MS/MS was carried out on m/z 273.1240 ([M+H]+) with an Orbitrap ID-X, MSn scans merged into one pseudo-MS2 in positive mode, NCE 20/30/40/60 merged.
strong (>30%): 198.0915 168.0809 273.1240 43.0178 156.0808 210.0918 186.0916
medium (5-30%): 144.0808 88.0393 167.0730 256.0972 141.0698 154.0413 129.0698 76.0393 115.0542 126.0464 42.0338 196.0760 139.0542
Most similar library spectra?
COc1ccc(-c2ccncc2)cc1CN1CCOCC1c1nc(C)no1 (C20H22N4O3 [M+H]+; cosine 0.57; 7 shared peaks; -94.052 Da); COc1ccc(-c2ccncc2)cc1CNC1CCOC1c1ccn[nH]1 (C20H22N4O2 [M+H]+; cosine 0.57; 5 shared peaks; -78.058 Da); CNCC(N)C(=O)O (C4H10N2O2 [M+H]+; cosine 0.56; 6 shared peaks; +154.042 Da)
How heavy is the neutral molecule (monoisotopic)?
272.1161
Formula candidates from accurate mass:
C12H17FN2O4 (-1.9 ppm), C15H16N2O3 (+2.3 ppm), C13H18F2N2S (+3.1 ppm), C13H21O4P (-3.8 ppm); 13 CHNOPSFCl formulas within 5 ppm
Composition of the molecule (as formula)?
C15H16N2O3
Assigned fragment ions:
198.0915 C13H12NO+; 168.0809 C12H10N+; 43.0178 C2H3O+
Give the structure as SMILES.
C(=O)(O)C(N)CNc1ccc2cc(C(C)=O)ccc2c1
Compound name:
L-ANAP
